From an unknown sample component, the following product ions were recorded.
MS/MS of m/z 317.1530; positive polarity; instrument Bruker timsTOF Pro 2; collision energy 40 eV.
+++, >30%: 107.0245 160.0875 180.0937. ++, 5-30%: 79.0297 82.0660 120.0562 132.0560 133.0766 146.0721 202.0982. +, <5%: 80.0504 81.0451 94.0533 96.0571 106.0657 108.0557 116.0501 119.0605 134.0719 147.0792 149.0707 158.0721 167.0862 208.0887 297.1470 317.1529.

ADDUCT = [M+H]+
FRAGMENTS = 180.0937 C9H11FN3+, 133.0766 C8H9N2+, 132.0560 C7H6N3+, 107.0245 C5H3N2O+, 82.0660 C5H8N+
FORMULA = C15H17FN6O
SMILES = CN(CC1CC(F)CN1c1ccncn1)C(=O)c1cncnc1
